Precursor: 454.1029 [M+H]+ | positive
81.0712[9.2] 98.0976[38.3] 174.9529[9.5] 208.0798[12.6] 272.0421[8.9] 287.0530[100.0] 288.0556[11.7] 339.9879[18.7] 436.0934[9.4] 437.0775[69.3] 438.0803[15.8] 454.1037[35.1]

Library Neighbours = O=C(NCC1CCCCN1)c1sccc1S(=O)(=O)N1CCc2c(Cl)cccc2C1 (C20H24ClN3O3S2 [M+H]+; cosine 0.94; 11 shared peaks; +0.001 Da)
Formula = C20H24ClN3O3S2
Precursor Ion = C20H25ClN3O3S2+
Fragments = 437.0775 C20H22ClN2O3S2+, 208.0798 C11H14NOS+, 98.0976 C6H12N+
Neutral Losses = H3N (ammonia) to 437.0775
Smiles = O=C(NCC1CCCCN1)c1sccc1S(=O)(=O)N1CCc2cc(Cl)ccc2C1
Instrument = Bruker timsTOF Pro 2
Collision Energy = 40 eV
Ccs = 197.4
